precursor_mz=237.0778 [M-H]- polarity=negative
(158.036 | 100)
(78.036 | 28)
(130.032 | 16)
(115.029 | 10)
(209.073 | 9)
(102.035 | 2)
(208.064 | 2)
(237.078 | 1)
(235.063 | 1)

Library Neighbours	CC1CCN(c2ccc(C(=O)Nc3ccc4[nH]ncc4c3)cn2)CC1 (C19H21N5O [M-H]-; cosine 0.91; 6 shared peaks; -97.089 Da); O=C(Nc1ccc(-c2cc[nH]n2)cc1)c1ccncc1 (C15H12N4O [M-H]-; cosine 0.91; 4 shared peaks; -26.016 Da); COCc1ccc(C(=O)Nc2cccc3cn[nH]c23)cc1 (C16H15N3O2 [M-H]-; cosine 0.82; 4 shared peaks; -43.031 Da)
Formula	C13H10N4O
Precursor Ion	C13H9N4O-
Fragments	158.036 C8H4N3O-, 115.029 C7H3N2-, 78.036 C5H4N-
Name	N-(1H-indazol-6-yl)pyridine-3-carboxamide
Smiles	O=C(Nc1ccc2cn[nH]c2c1)c1cccnc1
Instrument	Bruker timsTOF Pro 2
Collision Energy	40 eV
Ccs	152.9
